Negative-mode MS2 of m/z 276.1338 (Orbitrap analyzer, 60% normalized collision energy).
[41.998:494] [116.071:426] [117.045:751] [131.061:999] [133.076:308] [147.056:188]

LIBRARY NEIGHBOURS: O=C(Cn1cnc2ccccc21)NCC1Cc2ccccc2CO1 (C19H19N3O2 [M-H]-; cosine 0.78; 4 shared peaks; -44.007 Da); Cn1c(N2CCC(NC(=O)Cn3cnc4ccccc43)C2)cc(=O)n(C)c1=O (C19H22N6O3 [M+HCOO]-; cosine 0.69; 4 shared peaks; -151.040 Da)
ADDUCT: [M-H]-
FORMULA: C14H19N3O3
PRECURSOR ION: C14H18N3O3-
SMILES: O=C(O)CCCCNC(=O)C1CCc2ncncc2C1
